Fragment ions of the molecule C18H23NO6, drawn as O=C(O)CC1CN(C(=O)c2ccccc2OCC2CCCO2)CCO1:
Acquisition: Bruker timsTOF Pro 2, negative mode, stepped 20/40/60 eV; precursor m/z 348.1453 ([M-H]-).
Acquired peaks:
(93.034 1.00)
(137.025 0.07)
(221.082 0.59)
(222.081 0.03)
(264.125 0.06)
(265.124 0.02)
(348.144 0.51)
Collision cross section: 189.9
